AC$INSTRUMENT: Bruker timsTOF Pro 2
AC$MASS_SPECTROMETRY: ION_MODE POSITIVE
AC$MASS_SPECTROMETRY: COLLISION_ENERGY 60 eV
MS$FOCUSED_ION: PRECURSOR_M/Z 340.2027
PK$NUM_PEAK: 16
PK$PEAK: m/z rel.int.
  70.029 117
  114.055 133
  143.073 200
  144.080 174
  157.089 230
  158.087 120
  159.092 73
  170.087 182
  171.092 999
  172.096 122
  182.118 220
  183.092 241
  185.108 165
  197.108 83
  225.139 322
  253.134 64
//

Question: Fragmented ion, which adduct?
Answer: [M+H]+
Question: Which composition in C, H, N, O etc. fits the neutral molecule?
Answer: C20H25N3O2
Question: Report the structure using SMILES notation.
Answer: Cc1cc(N2CCC(C(=O)N3CCOCC3)CC2)c2ccccc2n1
